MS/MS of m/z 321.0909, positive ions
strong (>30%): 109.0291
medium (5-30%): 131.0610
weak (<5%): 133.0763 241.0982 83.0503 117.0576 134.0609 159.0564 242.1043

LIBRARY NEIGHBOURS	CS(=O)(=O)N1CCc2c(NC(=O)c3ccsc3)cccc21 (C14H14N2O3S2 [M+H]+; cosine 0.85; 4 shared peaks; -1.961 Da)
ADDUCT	[M+H]+
CANDIDATE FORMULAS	C15H16N2O4S (+1.7 ppm), C10H14ClF5N4 (+2.8 ppm), C8H16F3N4O4P (-7.8 ppm); 78 CHNOPSFCl formulas within 10 ppm
FORMULA	C15H16N2O4S
FRAGMENTS	133.0763 C8H9N2+; 131.0610 C8H7N2+; 109.0291 C6H5O2+
SMILES	Cc1occc1C(=O)Nc1cccc2c1CCN2S(C)(=O)=O
INSTRUMENT	Bruker timsTOF Pro 2
COLLISION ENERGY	40 eV
CCS	175.7
